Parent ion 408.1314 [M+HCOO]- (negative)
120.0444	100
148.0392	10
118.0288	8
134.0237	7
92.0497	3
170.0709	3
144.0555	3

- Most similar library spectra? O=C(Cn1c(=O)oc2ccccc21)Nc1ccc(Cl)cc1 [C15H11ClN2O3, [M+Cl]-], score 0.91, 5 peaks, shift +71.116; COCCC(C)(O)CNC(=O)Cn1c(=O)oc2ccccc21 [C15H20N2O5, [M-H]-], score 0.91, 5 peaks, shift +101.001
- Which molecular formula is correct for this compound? C19H17N5O3
- Deduced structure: C(NC(=O)Cn1c(=O)oc2ccccc21)c1cc(-c2cccnc2)nn1C
- Instrument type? Orbitrap ID-X
- Which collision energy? 60% (normalized)
